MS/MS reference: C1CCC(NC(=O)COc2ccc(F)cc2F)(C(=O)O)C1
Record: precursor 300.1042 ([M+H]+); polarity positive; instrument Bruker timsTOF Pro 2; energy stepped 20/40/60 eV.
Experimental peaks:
• 254.099 — 100 "C13H14F2NO2+"
• 143.031 — 23 "C7H5F2O+"
• 96.082 — 16 "C6H10N+"
• 113.020 — 15 "C6H3F2+"
• 84.082 — 14 "C5H10N+"
• 115.036 — 13 "C6H5F2+"
• 226.104 — 10 "C12H14F2NO+"
• 95.030 — 9 "C6H4F+"
